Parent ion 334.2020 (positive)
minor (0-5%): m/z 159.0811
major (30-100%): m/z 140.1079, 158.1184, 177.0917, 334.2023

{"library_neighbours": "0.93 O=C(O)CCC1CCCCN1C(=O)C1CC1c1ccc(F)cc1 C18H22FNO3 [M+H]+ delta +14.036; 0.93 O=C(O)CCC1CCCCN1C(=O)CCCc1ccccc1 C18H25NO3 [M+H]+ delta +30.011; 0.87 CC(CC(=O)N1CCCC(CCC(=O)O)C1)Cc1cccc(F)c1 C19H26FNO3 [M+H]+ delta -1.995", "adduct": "[M+H]+", "candidate_formulas": "C12H27N7O2S (+0.1 ppm), C19H27NO4 (+2.1 ppm), C20H28FNS (+6.2 ppm), C19H28ClN3 (-7.4 ppm), C16H31NO4S (-8.0 ppm); 20 CHNOPSFCl formulas within 10 ppm", "formula": "C19H27NO4", "smiles": "C(=O)(O)CCC1CCCCN1C(=O)CCCc1ccc(OC)cc1", "name": "3-{1-[4-(4-methoxyphenyl)butanoyl]piperidin-2-yl}propanoic acid", "instrument": "Bruker timsTOF Pro 2", "collision_energy": "20 eV", "ccs": "173.0"}
